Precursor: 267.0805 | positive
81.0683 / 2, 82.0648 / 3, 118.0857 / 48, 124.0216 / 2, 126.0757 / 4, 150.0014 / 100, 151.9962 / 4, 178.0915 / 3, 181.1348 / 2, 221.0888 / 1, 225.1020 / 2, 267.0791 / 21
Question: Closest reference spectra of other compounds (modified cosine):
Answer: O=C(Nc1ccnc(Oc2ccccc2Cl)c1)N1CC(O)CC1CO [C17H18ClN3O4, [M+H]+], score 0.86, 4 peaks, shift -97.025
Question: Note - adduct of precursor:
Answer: [M+H]+
Question: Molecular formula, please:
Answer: C12H14N2O3S
Question: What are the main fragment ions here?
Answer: 150.0014 C7H4NOS+, 118.0857 C5H12NO2+, 82.0648 C5H8N+
Question: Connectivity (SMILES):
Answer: O=C(NCC1COCC1O)c1cc2sccc2[nH]1
Question: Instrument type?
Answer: Bruker timsTOF Pro 2
Question: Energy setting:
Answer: 20 eV
Question: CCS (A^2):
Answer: 160.4
